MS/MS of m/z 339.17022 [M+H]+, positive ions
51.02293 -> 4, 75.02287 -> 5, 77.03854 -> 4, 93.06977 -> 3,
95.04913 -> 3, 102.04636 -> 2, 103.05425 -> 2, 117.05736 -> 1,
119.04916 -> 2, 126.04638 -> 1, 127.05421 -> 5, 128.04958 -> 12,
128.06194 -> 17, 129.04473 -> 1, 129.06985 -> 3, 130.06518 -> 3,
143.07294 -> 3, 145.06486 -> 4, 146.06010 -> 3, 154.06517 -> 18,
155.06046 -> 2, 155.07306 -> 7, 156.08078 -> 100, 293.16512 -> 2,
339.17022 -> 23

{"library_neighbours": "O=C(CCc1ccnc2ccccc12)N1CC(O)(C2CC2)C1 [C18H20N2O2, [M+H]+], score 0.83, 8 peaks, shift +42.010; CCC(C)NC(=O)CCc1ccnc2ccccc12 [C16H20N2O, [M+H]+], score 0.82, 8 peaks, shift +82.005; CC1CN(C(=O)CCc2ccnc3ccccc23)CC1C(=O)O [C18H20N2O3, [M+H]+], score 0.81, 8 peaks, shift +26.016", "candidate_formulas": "C12H23F5N2O3 (+0.2 ppm), C20H22N2O3 (-0.3 ppm), C17H26ClF3O (+1.5 ppm), C15H31ClN2S2 (+3.6 ppm), C13H19FN8O2 (+4.3 ppm); 21 CHNOPSFCl formulas within 5 ppm", "formula": "C20H22N2O3", "diagnostic_ions": "77.03854 = phenyl", "rdbe": "11", "groups": "carboxylic acid, amide, benzene ring, pyridine", "smiles": "O=C(O)C12CCC(C(=O)NCCc3cnc4ccccc4c3)(CC1)C2", "instrument": "Orbitrap ID-X, MSn scans merged into one pseudo-MS2", "collision_energy": "NCE 20/40/45/60 merged"}
